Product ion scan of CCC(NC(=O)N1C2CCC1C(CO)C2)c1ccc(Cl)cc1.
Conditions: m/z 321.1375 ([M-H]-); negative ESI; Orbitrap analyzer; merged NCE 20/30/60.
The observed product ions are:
strong (>30%): 194.0381 [C10H9ClNO-]
medium (5-30%): 54.0346 [C3H4N-] 66.0345 [C4H4N-] 106.0658 [C7H8N-] 124.0766 [C7H10NO-] 126.0925 [C7H12NO-] 185.0278 321.1389 [C17H22ClN2O2-]
